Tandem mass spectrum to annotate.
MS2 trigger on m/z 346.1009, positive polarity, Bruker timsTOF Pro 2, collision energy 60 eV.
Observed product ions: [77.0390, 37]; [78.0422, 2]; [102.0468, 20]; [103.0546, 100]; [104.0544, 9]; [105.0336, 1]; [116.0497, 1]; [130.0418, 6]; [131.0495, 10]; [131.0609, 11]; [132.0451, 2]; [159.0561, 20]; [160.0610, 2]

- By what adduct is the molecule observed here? [M+H]+
- What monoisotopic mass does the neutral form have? 345.0925
- Which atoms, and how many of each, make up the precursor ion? C17H14F2N3O3+
- Annotate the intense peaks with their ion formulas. 131.0609 C8H7N2+, 77.0390 C6H5+
- Which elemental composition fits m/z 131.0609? C8H7N2+
- Fragment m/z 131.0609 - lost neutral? C9H7F2NO3
- Key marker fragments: 77.0390 = phenyl
- Which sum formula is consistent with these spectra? C17H13F2N3O3
- rdbe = 12
- Functional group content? amide, benzene ring
- Please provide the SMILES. O=C(Cc1n[nH]c(=O)c2ccccc12)Nc1ccccc1OC(F)F
